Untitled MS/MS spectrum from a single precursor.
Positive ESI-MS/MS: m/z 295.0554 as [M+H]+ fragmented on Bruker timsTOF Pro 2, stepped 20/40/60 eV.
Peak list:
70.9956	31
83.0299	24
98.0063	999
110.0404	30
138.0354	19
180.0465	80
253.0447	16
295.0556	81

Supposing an [M+H]+ ion, M works out to 295.0554 - 1.0073 = 294.0481 Da.
formula_candidates=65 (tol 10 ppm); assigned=C13H11FN2O3S; error=+2.3 ppm; rdbe=9
Interpretation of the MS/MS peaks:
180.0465 C9H7FNO2+, loss of C4H5NOS
110.0404 C6H5FN+, loss of C7H7NO3S
98.0063 C4H4NS+, loss of C9H8FNO3
Substructures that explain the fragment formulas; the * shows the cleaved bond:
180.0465 *C(=O)c1cc(NC(C)=O)ccc1F
110.0404 *Nc1ccc(F)c(*)c1
98.0063 *Cc1cncs1
Compound: CC(=O)Nc1ccc(F)c(C(=O)OCc2cncs2)c1; Formula: C13H11FN2O3S
